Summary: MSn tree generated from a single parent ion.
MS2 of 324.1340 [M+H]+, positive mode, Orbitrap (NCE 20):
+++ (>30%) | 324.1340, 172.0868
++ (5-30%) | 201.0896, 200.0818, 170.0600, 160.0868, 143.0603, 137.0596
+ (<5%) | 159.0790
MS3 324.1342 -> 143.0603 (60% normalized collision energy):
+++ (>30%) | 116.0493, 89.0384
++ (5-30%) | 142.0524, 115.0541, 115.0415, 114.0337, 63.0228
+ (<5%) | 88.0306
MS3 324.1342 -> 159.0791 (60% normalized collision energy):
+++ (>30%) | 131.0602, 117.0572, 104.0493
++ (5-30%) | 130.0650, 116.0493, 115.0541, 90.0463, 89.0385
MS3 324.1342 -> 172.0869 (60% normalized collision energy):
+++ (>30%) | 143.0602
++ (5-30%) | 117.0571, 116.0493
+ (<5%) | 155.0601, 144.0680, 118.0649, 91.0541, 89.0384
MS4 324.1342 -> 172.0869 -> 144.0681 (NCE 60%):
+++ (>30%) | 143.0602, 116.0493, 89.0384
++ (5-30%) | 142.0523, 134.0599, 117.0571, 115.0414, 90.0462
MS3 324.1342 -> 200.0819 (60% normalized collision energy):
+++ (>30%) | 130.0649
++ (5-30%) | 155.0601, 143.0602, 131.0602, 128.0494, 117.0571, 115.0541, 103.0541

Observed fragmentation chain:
C18H18N3O3+ -(C9H11NO3)-> C9H7N2+
C18H18N3O3+ -(C9H9O3)-> C9H9N3+
C18H18N3O3+ -(C8H8O3)-> C10H10N3+ -(CH2N)-> C9H8N2+
C18H18N3O3+ -(C7H8O2)-> C11H10N3O+
formula	C18H17N3O3
smiles	COc1ccccc1OCC(=O)NN=Cc1c[nH]c2ccccc12
